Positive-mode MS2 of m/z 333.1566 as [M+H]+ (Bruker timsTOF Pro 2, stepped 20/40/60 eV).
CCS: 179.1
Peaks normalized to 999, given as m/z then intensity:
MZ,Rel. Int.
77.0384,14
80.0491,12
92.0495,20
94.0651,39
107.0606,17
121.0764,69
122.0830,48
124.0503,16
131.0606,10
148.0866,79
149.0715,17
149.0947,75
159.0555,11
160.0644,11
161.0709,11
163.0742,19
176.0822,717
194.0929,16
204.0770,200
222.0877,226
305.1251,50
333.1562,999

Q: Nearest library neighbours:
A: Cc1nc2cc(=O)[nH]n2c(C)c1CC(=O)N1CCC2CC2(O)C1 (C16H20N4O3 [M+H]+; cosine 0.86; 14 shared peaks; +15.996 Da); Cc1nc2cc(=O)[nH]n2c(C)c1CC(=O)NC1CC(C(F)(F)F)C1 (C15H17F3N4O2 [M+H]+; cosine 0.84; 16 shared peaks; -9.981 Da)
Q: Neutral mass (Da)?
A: 332.1485
Q: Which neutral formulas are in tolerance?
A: C13H21FN4O5 (-0.8 ppm), C16H20N4O4 (+2.6 ppm), C16H21ClN6 (-6.9 ppm), C21H20N2O2 (-9.5 ppm); 49 CHNOPSFCl formulas within 10 ppm
Q: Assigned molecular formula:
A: C16H20N4O4
Q: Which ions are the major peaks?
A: 204.0770 C10H10N3O2+, 176.0822 C9H10N3O+, 148.0866 C8H10N3+
Q: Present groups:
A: carboxylic acid, amide, pyrazole, pyrimidine
Q: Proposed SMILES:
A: C(=O)(O)CN(C(=O)Cc1c(C)nc2cc(=O)[nH]n2c1C)C1CCC1
